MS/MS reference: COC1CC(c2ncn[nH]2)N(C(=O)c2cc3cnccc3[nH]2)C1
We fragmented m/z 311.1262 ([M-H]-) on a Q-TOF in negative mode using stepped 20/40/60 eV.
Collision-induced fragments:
strong (>30%): 117.046 160.052 311.126
medium (5-30%): 108.056 118.044 279.100
weak (<5%): 106.040 135.067 142.041 167.094
CCS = 182.9
